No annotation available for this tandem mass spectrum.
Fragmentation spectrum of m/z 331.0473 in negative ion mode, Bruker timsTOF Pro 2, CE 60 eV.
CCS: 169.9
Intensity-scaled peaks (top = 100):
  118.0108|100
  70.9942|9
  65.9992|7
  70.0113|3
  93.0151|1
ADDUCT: [M-H]-
FORMULA: C14H12ClF3N2O2
SMILES: CC(C)(NC(=O)c1ccc(F)cc1Cl)c1cc(C(F)F)on1
NAME: 2-chloro-N-{2-[5-(difluoromethyl)-1,2-oxazol-3-yl]propan-2-yl}-4-fluorobenzamide
